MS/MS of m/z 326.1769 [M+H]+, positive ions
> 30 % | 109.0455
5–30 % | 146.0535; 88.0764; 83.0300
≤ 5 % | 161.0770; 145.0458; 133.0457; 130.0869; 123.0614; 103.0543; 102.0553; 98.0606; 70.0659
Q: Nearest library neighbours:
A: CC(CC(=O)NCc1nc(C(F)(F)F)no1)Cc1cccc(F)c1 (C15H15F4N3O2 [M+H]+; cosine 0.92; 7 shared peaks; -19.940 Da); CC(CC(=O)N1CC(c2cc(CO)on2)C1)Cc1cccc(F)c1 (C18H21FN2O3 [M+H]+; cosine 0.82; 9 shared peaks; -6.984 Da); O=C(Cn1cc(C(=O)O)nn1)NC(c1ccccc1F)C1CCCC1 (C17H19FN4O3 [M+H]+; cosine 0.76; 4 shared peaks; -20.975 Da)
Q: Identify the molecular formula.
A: C17H24FNO4
Q: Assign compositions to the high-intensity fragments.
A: 146.0535 C10H7F+, 109.0455 C7H6F+, 88.0764 C4H10NO+
Q: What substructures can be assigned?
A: ester; amide; alcohol; methoxy; benzene ring; aryl fluoride
Q: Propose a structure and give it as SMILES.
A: COC(=O)C(C(C)O)N(C)C(=O)CC(C)Cc1cccc(F)c1
Q: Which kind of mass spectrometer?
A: Bruker timsTOF Pro 2
Q: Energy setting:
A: 60 eV
Q: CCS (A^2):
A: 172.8
